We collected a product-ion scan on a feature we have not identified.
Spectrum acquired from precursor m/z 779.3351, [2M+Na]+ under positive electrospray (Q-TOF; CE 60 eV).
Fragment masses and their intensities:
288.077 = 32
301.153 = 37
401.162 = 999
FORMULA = C18H26N4O3S
GROUPS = amide, pyrrolidine, thiazole
SMILES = CC(CC(=O)N1CCCC1C(=O)Nc1nccs1)NC(=O)C1CCCC1
NAME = 1-[3-(cyclopentylformamido)butanoyl]-N-(1,3-thiazol-2-yl)pyrrolidine-2-carboxamide
